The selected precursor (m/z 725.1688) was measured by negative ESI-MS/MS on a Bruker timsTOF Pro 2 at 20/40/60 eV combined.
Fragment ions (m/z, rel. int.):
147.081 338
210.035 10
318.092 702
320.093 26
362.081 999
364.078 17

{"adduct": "[2M-H]-", "neutral_mass": "363.0889", "formula": "C16H17N3O5S", "name": "2-[(2,2-dimethyl-2,3-dihydro-1-benzofuran-5-sulfonamido)methyl]pyrimidine-5-carboxylic acid", "smiles": "c1nc(CNS(=O)(=O)c2ccc3c(c2)CC(C)(C)O3)ncc1C(=O)O"}
